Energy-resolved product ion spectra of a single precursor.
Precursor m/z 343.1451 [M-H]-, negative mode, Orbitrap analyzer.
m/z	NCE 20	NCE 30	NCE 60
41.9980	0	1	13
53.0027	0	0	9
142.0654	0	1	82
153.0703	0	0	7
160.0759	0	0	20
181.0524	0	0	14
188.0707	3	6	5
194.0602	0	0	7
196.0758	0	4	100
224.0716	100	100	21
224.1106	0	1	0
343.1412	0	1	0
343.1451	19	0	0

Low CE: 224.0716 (C14H10NO2-) most intense. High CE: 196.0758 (C13H10NO-) most intense.
Question: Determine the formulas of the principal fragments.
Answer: 224.0716 C14H10NO2-; 196.0758 C13H10NO-; 181.0524 C12H7NO-; 160.0759 C10H10NO-; 142.0654 C10H8N-; 41.9980 CNO-
Question: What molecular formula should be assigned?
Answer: C22H20N2O2
Question: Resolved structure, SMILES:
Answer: Cc1ccccc1N1CC(C(=O)Nc2ccc3ccccc3c2)CC1=O
